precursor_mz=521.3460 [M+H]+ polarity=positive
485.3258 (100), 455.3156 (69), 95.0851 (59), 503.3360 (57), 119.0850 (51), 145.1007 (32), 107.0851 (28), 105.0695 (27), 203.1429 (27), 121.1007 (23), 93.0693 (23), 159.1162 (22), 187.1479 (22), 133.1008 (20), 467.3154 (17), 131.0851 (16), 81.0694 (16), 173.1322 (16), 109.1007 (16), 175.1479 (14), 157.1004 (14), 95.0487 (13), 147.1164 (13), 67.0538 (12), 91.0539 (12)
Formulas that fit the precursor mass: C30H48O7 (-2.5 ppm), C21H42F2N10O3 (-4.3 ppm), C21H45ClN10O3 (+4.3 ppm), C31H46F2O4 (+4.4 ppm); 53 CHNOPSFCl formulas within 5 ppm. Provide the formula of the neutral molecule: C30H48O7. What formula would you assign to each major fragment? 503.3360 C30H47O6+; 485.3258 C30H45O5+; 455.3156 C29H43O4+; 145.1007 C11H13+; 119.0850 C9H11+; 107.0851 C8H11+; 105.0695 C8H9+; 95.0851 C7H11+. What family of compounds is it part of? Lipids and lipid-like molecules / Prenol lipids. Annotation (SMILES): CC1(C)CCC2(C(=O)O)C(O)CC3(C)C(=CCC4C5(C)CC(O)C(O)C(CO)(CO)C5CCC43C)C2C1. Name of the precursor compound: Platicodigenin. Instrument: Orbitrap ID-X. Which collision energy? merged NCE 15/20/30/60.
